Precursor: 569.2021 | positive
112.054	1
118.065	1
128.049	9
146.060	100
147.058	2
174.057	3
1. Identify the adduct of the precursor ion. [2M+H]+
2. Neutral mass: 284.0961
3. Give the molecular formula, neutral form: C16H13FN2O2
4. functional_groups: amide; lactam; benzene ring; aryl fluoride
5. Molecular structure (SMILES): O=C1CC(C(=O)Nc2ccccc2F)c2ccccc2N1
6. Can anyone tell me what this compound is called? N-(2-fluorophenyl)-2-oxo-1,2,3,4-tetrahydroquinoline-4-carboxamide
7. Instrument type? Bruker timsTOF Pro 2
8. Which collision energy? 60 eV
9. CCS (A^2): 218.9
